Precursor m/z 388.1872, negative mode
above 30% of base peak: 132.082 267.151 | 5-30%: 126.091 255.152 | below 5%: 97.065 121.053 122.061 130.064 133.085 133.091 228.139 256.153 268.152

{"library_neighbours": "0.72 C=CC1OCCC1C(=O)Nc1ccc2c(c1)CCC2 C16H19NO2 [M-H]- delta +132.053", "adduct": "[M+HCOO]-", "candidate_formulas": "C19H25N3O3 (-1.7 ppm), C14H25F4N3O2 (+2.1 ppm), C14H28F3N3OS (-4.4 ppm), C14H31ClFN3OS (+8.6 ppm); 40 CHNOPSFCl formulas within 10 ppm", "formula": "C19H25N3O3", "smiles": "CNC(=O)C12CCOCC1CN(C(=O)c1ccc(C3CC3)nc1C)C2", "instrument": "Bruker timsTOF Pro 2", "collision_energy": "60 eV", "ccs": "196.1"}
